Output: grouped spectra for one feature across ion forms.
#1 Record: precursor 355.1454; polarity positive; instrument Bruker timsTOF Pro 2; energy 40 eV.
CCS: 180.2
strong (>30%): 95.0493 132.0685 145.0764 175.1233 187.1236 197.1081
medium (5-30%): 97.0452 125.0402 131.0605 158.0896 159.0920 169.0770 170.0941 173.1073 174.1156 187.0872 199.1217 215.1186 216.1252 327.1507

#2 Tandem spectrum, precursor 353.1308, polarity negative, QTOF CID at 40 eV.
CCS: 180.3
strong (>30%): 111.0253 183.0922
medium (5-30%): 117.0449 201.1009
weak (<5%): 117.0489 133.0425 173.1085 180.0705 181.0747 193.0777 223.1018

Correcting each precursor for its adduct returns 354.1381 from 355.1454 as [M+H]+, 354.1381 from 353.1308 as [M-H]-.
formula: C20H19FN2O3
fragments: from the [M-H]- precursor, 223.1018 C12H14FNO2-; 183.0922 C12H11N2-; 117.0449 C7H5N2-; 111.0253 C6H4FO-
smiles: O=C(COc1ccccc1F)N1c2ccccc2NC(=O)C12CCCC2
